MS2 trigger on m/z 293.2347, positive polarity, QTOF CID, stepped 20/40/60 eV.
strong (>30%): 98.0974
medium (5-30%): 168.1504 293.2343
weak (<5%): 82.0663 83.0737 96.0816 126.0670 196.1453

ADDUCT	[M+H]+
CANDIDATE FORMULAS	C14H33N2O2P (-1.9 ppm), C15H33ClN2O (-2.5 ppm), C16H28N4O (+3.8 ppm), C13H32N4OS (-7.7 ppm); 7 CHNOPSFCl formulas within 10 ppm
FORMULA	C16H28N4O
FRAGMENTS	196.1453 C10H18N3O+; 168.1504 C9H18N3+; 98.0974 C6H12N+; 83.0737 C5H9N+; 82.0663 C5H8N+
SMILES	CCC1(C(=O)Nc2cnn(CCC(C)C)c2C)CCCN1
